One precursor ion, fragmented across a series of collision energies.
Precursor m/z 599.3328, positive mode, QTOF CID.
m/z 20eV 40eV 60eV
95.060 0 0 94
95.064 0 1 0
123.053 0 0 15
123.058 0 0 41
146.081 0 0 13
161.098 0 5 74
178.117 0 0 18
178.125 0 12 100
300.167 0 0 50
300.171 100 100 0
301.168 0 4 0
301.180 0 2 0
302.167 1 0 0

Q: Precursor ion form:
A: [2M+H]+
Q: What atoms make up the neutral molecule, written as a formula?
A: C17H21N3O2
Q: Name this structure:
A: 1-[3-(2-methoxyphenyl)pyrrolidin-1-yl]-2-(1-methyl-1H-pyrazol-4-yl)ethan-1-one
Q: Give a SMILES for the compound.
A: c1(OC)ccccc1C1CCN(C(=O)Cc2cnn(C)c2)C1
